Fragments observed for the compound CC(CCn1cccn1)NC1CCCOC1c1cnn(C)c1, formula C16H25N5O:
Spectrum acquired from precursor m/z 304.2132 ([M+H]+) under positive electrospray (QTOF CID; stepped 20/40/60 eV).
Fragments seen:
m/z: 81.0456,95.0609,109.0767,123.0923,137.0716,140.1187,165.1031,304.2141
relative abundance: 0.042,0.302,0.061,0.178,0.100,0.086,1.000,0.098
label: C4H5N2+,C5H7N2+,C6H9N2+,C7H11N2+,C7H9N2O+,C7H14N3+,C9H13N2O+,C16H26N5O+
Ion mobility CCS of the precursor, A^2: 169.7
